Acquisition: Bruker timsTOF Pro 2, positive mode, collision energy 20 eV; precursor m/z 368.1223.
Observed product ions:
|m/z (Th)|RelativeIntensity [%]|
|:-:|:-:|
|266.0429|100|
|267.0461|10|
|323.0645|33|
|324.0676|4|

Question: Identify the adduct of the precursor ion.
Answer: [M+H]+
Question: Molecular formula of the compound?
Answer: C17H16F3N3O3
Question: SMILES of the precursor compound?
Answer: CN(C)C(=O)CNC(=O)c1ccc(Oc2ccc(C(F)(F)F)cn2)cc1
